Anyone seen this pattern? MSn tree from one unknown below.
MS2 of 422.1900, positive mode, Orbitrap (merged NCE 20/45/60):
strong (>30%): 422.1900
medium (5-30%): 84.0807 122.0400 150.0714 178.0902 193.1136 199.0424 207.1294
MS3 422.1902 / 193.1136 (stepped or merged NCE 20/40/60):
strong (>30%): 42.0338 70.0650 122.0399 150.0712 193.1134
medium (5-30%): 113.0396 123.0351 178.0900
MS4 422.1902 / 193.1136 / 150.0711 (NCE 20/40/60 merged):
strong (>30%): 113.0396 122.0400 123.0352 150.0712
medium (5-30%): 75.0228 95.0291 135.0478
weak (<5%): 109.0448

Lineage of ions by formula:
C21H29FN3O3S+, minus C10H15NO3S gives C11H14FN2+, minus C2H5N gives C9H9FN+
- Ion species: [M+H]+
- Molecular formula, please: C21H28FN3O3S
- Elucidated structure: CCCOc1ccc(S(=O)(=O)NCCN2CCN(c3ccc(F)cc3)CC2)cc1
